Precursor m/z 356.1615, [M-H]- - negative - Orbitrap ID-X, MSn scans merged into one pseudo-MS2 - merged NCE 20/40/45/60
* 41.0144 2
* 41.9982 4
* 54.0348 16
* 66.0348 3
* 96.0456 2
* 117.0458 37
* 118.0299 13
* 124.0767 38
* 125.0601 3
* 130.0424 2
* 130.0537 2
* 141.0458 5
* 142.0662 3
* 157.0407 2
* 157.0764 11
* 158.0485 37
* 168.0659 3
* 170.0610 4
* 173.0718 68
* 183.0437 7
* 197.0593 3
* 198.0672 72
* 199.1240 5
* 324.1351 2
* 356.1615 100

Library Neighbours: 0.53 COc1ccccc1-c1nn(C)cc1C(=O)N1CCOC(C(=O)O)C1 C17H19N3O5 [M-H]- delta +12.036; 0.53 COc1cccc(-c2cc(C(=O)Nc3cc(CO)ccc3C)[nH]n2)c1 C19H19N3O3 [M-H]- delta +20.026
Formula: C19H23N3O4
Precursor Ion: C19H22N3O4-
Groups: carboxylic acid, amide, methoxy, benzene ring, pyrazole
Smiles: COc1ccccc1-c1nn(C)cc1C(=O)NC1CCC(C(=O)O)CC1
